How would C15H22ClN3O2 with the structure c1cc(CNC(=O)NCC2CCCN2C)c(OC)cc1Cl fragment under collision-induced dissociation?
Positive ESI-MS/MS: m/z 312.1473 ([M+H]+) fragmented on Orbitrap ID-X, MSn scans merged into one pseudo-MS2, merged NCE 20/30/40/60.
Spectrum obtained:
70.0650 29 C4H8N+
96.0807 9 C6H10N+
98.0963 100 C6H12N+
115.1226 72 C6H15N2+
125.0152 14 C7H6Cl+
141.1020 92 C7H13N2O+
155.0257 10 C8H8ClO+
312.1476 29 C15H23ClN3O2+
